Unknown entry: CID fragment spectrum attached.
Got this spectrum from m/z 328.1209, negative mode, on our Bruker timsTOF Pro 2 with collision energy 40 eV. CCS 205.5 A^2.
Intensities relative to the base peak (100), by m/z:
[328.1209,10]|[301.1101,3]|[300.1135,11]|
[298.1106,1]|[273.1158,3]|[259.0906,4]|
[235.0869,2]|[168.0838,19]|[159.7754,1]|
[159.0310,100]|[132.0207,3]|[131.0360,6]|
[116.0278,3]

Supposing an [M-H]- ion, M works out to 328.1209 + 1.0073 = 329.1282 Da.
A 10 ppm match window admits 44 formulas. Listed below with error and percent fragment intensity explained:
C19H15N5O +1.6 ppm, 99%
C16H16FN5O2 -1.9 ppm, 99%
C11H19N7O3S +3.5 ppm, 99%
Result: C19H15N5O (+1.6 ppm, RDBE 15). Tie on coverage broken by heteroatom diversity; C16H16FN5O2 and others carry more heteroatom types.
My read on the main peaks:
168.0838 C12H10N-, loss of C7H4N4O
159.0310 C7H3N4O-, loss of C12H11N
131.0360 C6H3N4-, loss of C13H11NO
Conclusion: 5-(4-methylphenyl)-N-{1H-pyrazolo[3,4-b]pyridin-5-yl}pyridine-3-carboxamide, C19H15N5O, Cc1ccc(-c2cncc(C(=O)Nc3cnc4[nH]ncc4c3)c2)cc1.
